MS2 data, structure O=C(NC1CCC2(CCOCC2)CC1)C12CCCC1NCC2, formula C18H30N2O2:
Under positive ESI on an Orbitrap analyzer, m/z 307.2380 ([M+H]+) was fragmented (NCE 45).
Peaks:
BEGIN PEAKS
> 95.085 0.020
> 110.096 1.000
> 120.080 0.065
> 137.107 0.055
> 138.091 0.066
> 156.101 0.088
> 307.238 0.061
END PEAKS
